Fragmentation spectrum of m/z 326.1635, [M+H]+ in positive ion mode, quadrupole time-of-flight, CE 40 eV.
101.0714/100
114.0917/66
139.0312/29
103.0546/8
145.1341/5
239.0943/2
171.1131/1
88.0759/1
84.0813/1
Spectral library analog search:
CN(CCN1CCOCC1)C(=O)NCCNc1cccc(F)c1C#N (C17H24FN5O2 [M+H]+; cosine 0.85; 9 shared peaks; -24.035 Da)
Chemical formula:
C16H24ClN3O2
Peak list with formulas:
145.1341 C7H17N2O+; 139.0312 C8H8Cl+; 114.0917 C6H12NO+; 103.0546 C8H7+; 101.0714 C4H9N2O+
Output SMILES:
CC(NC(=O)N(C)CCN1CCOCC1)c1cccc(Cl)c1
Compound:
1-[1-(3-chlorophenyl)ethyl]-3-methyl-3-[2-(morpholin-4-yl)ethyl]urea
